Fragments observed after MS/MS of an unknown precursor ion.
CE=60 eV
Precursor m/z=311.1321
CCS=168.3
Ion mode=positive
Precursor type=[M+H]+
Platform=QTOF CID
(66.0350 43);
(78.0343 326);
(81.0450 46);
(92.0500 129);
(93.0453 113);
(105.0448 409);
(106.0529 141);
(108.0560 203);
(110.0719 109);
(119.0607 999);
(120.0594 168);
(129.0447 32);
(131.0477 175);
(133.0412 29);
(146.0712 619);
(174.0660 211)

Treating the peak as [M+H]+ leaves a neutral of 311.1321 - 1.0073 = 310.1248 Da.
36 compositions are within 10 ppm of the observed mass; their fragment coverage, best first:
C16H20ClFN2O 0.0 ppm, 100%
C15H20FN2O2P +0.6 ppm, 100%
C14H16F2N4O2 +2.2 ppm, 100%
C14H19FN4OS -5.0 ppm, 100%
C13H18N4O5 -9.3 ppm, 96%
Tie-break: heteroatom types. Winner C14H16F2N4O2 (+2.2 ppm, RDBE 8); runner-up C16H20ClFN2O needs more element kinds.
The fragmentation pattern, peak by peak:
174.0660 C9H8N3O+, loss of C5H9F2NO
146.0712 C8H8N3+, loss of C6H9F2NO2
129.0447 C8H5N2+, loss of C6H12F2N2O2
Substructures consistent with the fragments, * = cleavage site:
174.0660 *C(=O)c1cnc2cc(C)nn2c1C
146.0712 *c1cnc2cc(C)nn2c1C
Structure: Cc1cc2ncc(C(=O)N3CCOCC(F)(F)C3)c(C)n2n1 (C14H16F2N4O2).
